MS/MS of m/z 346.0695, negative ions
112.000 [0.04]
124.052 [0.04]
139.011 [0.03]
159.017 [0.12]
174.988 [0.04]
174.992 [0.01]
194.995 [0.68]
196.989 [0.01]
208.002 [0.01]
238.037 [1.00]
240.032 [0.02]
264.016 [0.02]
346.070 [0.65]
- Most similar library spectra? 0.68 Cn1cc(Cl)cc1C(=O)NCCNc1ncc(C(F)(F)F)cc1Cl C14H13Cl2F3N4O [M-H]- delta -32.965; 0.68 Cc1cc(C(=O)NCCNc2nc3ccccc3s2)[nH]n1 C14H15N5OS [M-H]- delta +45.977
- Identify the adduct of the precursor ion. [M-H]-
- Calculate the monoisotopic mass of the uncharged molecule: 347.0761
- Predicted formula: C13H13ClF3N5O
- Which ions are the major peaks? 238.037 C8H8ClF3N3-, 194.995 C6H3ClF3N2-, 159.017 C6H2F3N2-
- Functional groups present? amide, pyridine, pyrazole, trifluoromethyl, aryl chloride
- Putative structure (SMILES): O=C(Cn1cccn1)NCCNc1ncc(C(F)(F)F)cc1Cl
- Instrument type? Bruker timsTOF Pro 2
- Collision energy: 20/40/60 eV combined
- CCS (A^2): 172.4
